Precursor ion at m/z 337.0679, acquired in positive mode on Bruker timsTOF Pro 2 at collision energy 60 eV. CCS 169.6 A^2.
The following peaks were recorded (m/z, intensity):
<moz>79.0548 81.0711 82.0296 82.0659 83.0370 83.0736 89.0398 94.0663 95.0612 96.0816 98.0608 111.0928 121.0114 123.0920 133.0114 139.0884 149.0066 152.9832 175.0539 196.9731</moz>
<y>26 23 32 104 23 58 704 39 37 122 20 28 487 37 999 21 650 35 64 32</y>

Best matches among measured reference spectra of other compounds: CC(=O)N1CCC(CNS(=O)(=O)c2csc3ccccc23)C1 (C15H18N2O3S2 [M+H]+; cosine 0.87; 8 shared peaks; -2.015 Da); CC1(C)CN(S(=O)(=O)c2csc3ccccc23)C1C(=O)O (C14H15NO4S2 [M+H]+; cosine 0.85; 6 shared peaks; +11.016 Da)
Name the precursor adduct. [M+H]+
Which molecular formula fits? C15H16N2O3S2
What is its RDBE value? 9
SMILES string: S(=O)(=O)(c1csc2ccccc12)N1CCCC12CCNC2=O
